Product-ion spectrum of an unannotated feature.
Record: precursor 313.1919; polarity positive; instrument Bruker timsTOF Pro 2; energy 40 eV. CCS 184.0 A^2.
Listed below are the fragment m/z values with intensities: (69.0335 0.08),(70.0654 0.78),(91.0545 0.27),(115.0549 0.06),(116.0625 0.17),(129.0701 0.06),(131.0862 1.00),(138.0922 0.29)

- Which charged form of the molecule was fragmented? [M+H]+
- What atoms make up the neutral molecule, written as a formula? C19H24N2O2
- Resolved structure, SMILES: O=C(NCc1ccc(C2CC2)cc1)C1CCCN1C(=O)C1CC1
